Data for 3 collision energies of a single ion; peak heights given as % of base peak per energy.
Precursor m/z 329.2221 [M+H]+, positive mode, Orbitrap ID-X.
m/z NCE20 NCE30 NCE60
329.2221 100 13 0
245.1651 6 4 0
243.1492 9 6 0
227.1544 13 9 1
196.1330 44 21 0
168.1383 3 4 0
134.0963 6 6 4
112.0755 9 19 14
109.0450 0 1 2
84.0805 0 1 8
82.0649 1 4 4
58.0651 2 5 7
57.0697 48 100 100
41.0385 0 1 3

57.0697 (C4H9+) becomes the base peak at high energy, while 329.2221 (C20H29N2O2+) holds that role at low energy.
1. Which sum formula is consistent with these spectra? C20H28N2O2
2. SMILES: CC1Cc2ccccc2N1C(=O)C1CCN(C(=O)C(C)(C)C)CC1
